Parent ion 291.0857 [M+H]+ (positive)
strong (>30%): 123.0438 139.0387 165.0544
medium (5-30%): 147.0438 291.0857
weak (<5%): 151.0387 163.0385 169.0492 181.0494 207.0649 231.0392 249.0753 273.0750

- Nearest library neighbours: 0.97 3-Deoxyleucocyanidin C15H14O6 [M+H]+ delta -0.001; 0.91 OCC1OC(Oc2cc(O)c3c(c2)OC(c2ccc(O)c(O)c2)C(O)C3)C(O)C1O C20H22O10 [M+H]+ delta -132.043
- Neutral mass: 290.0790
- Based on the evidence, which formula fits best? C15H14O6
- Which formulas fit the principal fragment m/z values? 169.0492 C8H9O4+, 165.0544 C9H9O3+, 151.0387 C8H7O3+, 147.0438 C9H7O2+, 139.0387 C7H7O3+, 123.0438 C7H7O2+
- Class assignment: Flavonoids / Flavans
- Natural-product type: Shikimates and Phenylpropanoids / Flavonoids / Flavan-3-ols
- Best-matching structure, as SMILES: Oc1cc(O)c2c(c1)OC(c1ccc(O)c(O)c1)C(O)C2
- Known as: (+)-catechin
- In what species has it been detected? Camellia sinensis, Vitis vinifera, among others
- MS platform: Orbitrap ID-X
- Which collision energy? 15% (normalized)
